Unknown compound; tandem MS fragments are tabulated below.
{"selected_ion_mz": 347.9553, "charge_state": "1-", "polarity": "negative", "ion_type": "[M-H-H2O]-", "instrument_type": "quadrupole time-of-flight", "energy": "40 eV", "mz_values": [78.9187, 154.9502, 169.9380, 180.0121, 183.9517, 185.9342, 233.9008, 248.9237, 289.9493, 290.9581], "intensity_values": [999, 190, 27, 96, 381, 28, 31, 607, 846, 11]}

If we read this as [M-H-H2O]-, the neutral should be 347.9553 + 19.0178 = 366.9731 Da.
Allowing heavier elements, C11H14BrNO6S fits at +1.7 ppm (RDBE 5).
Explaining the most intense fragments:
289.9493 C9H9BrNO3S-, loss of C2H2O2
248.9237 C7H6BrO3S-, loss of C4H5NO2
183.9517 C7H5BrO-, loss of C4H6NO4S
154.9502 C6H4Br-, loss of C5H7NO5S
78.9187 Br-, loss of C11H11NO5S; bromide
Suggested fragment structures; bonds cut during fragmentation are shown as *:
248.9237 *S(=O)(=O)c1ccc(OC)c(Br)c1
183.9517 *c1ccc(OC)c(Br)c1
154.9502 *c1ccc(*)c(Br)c1
The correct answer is (2R)-2-(3-bromo-4-methoxybenzenesulfonamido)-4-hydroxybutanoic acid, C11H14BrNO6S, SMILES COc1ccc(S(=O)(=O)NC(CCO)C(=O)O)cc1Br.
